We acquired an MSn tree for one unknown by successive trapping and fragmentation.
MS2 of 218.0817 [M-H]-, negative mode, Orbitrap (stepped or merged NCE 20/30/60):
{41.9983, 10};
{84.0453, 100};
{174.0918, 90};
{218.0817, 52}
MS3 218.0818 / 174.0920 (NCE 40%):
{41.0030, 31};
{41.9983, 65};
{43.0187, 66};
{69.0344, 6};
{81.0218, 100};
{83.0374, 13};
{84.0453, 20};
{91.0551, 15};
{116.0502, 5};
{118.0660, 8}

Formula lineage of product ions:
C12H12NO3-, minus CO2 gives C11H12NO-
Formula: C12H13NO3
Smiles: O=C(O)c1cccc(CN2CCCC2=O)c1
